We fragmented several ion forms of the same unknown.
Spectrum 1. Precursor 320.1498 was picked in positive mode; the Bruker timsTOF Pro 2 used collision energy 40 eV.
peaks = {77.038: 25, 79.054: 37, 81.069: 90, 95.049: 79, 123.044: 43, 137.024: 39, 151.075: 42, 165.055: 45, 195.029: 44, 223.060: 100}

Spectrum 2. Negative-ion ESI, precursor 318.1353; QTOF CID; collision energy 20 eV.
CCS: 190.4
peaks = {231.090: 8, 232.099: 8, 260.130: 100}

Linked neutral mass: 319.1425 from 320.1498 as [M+H]+, 319.1426 from 318.1353 as [M-H]-
formula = C17H21NO5
fragments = from the [M-H]- precursor, 260.130 C15H18NO3-, 232.099 C13H14NO3-, 231.090 C13H13NO3-
smiles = CCOc1cc(C(=O)NC2CC=CCC2)ccc1OCC(=O)O
